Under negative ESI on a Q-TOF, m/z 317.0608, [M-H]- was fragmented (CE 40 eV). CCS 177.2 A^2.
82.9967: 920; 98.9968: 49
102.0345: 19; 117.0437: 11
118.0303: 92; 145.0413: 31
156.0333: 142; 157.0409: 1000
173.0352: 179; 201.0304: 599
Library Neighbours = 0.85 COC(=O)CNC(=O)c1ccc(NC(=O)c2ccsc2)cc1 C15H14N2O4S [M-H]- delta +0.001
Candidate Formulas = C14H12FN4O2P (-0.4 ppm), C9H20Cl2N4O2S (-1.0 ppm), C15H14N2O4S (+2.0 ppm), C9H16F2N2O6S (-5.1 ppm); 77 CHNOPSFCl formulas within 10 ppm
Formula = C15H14N2O4S
Fragments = 201.0304 C10H5N2O3-; 157.0409 C9H5N2O-; 82.9967 C4H3S-
Groups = ester, amide, methoxy, benzene ring, thiophene
Smiles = COC(=O)CNC(=O)c1cccc(NC(=O)c2cccs2)c1
Name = methyl 2-{[3-(thiophene-2-amido)phenyl]formamido}acetate
